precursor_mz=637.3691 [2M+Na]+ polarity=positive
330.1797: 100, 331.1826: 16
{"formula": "C16H25N3O3", "instrument": "Bruker timsTOF Pro 2", "collision_energy": "40 eV", "ccs": "261.2"}
